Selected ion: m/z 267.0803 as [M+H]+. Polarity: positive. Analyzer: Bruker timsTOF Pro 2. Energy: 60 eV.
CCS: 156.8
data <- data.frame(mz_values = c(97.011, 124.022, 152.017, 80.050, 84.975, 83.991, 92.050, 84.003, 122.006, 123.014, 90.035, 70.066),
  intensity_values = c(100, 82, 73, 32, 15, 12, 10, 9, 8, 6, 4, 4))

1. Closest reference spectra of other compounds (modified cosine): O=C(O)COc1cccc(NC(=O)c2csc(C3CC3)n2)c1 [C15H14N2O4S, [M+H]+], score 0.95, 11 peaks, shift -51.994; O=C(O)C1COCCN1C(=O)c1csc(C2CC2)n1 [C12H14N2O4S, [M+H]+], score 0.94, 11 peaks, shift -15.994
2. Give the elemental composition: C12H14N2O3S
3. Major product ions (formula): 152.017 C7H6NOS+, 124.022 C6H6NS+, 80.050 C5H6N+
4. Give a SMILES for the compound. O=C(O)C1CCCN1C(=O)c1csc(C2CC2)n1
